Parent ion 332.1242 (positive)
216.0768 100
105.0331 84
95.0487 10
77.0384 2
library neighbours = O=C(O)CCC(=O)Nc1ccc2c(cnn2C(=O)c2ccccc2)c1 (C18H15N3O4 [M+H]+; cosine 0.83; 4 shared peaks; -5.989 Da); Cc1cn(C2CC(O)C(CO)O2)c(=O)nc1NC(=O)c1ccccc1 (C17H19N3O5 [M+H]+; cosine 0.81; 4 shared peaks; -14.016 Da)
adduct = [M+H]+
neutral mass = 331.1168
formula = C16H17N3O5
fragments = 216.0768 C11H10N3O2+, 105.0331 C7H5O+
name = N4-Benzoyl-2'-deoxycytidine
smiles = O=C(Nc1ccn(C2CC(O)C(CO)O2)c(=O)n1)c1ccccc1
instrument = Orbitrap ID-X
collision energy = merged NCE 15/20/60
